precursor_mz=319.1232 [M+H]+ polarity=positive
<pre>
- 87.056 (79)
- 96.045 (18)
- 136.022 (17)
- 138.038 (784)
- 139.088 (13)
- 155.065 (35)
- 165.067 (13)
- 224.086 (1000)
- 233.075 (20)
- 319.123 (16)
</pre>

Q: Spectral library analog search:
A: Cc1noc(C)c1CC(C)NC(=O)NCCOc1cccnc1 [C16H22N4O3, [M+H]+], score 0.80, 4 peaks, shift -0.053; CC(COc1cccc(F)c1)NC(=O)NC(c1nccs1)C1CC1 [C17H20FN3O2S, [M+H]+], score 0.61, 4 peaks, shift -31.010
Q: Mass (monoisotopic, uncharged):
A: 318.1150
Q: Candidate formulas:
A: C16H24Cl2O2 (+1.8 ppm), C13H23N2O3PS (-2.4 ppm), C15H18N4O2S (+2.8 ppm), C7H17ClF2N8O2 (+8.9 ppm), C12H19F5N2S (-9.4 ppm); 58 CHNOPSFCl formulas within 10 ppm
Q: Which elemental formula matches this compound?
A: C15H18N4O2S
Q: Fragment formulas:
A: 224.086 C10H14N3OS+; 138.038 C7H8NS+; 87.056 C3H7N2O+
Q: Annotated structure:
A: O=C(NCCOc1cccnc1)NC(c1nccs1)C1CC1
Q: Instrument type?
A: Bruker timsTOF Pro 2
Q: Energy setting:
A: 20 eV
Q: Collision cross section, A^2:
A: 167.2
